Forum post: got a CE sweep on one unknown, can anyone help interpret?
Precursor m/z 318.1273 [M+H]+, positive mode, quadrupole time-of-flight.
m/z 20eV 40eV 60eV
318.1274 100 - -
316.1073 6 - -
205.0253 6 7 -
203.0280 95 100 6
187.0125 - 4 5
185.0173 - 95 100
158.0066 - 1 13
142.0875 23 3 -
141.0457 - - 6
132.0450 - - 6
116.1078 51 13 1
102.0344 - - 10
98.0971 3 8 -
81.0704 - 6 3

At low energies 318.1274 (C16H20N3O2S+) dominates the spectrum; 185.0173 (C10H5N2S+) does so at high energies.
Fragments	203.0280 C10H7N2OS+, 185.0173 C10H5N2S+, 158.0066 C9H4NS+, 142.0875 C7H12NO2+, 116.1078 C6H14NO+
Formula	C16H19N3O2S
Smiles	O=C(Nc1csnc1-c1ccccc1)N1CCC(CO)CC1
